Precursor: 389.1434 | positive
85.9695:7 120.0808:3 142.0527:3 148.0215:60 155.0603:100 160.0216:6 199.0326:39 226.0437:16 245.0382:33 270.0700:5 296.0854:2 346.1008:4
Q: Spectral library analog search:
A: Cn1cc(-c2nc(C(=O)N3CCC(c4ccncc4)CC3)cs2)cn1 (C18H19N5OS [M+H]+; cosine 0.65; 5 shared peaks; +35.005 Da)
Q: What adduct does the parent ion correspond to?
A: [M+H]+
Q: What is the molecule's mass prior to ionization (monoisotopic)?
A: 388.1358
Q: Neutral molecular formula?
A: C22H20N4OS
Q: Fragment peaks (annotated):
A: 346.1008 C20H16N3OS+; 270.0700 C14H12N3OS+; 226.0437 C12H8N3S+; 199.0326 C11H7N2S+; 155.0603 C10H7N2+
Q: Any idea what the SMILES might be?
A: O=C(c1csc(-c2cc3ccccc3[nH]2)n1)N1CCN(c2ccccc2)CC1
Q: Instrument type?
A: Orbitrap ID-X
Q: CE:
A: 60% (normalized)
